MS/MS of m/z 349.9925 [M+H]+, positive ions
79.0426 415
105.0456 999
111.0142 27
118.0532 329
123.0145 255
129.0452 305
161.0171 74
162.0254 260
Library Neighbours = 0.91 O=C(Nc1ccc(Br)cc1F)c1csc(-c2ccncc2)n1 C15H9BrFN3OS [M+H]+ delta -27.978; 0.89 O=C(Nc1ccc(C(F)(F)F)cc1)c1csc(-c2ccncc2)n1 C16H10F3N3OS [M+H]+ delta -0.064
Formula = C15H9Cl2N3OS
Precursor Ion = C15H10Cl2N3OS+
Fragments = 162.0254 C8H6N2S+, 161.0171 C8H5N2S+, 79.0426 C5H5N+
Smiles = O=C(Nc1ccc(Cl)cc1Cl)c1csc(-c2ccncc2)n1
Instrument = Bruker timsTOF Pro 2
Collision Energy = 60 eV
Ccs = 187.2
